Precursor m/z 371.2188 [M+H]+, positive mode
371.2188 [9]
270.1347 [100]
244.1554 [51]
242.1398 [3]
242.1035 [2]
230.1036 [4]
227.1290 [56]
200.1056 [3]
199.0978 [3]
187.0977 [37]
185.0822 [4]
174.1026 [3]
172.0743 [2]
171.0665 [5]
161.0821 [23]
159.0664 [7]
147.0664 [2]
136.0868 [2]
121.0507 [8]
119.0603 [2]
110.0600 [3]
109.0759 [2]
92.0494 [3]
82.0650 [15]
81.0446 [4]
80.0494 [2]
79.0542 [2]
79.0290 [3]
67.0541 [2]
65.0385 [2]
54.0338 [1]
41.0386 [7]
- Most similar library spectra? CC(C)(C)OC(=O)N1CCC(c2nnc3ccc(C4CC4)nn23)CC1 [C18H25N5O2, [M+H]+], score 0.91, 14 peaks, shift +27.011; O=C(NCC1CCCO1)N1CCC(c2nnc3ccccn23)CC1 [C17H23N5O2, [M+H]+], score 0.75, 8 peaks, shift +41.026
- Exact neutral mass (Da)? 370.2117
- Neutral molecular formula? C19H26N6O2
- Fragment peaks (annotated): 270.1347 C14H16N5O+, 244.1554 C13H18N5+, 227.1290 C13H15N4+, 187.0977 C10H11N4+, 161.0821 C8H9N4+
- Putative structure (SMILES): c1cc2nnc(C3CCN(C(=O)NC4CCOCC4)CC3)n2nc1C1CC1
- Best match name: 4-{6-cyclopropyl-[1,2,4]triazolo[4,3-b]pyridazin-3-yl}-N-(oxan-4-yl)piperidine-1-carboxamide
- Instrument: Orbitrap ID-X, MSn scans merged into one pseudo-MS2
- Collision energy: merged NCE 20/30/40/60
